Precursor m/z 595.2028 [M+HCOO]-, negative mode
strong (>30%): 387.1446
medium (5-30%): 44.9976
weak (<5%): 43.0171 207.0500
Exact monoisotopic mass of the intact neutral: 550.2050. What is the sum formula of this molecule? C27H34O12. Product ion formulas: 387.1446 C21H23O7-, 44.9976 CHO2-. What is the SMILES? COc1ccc(CC2COC(=O)C2(O)Cc2ccc(OC3OC(CO)C(O)C(O)C3O)c(OC)c2)cc1OC. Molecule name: Tracheloside. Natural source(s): Trachelospermum asiaticum, Carthamus tinctorius, Trachelospermum jasminoides, among others. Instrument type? Orbitrap ID-X. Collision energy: NCE 20.
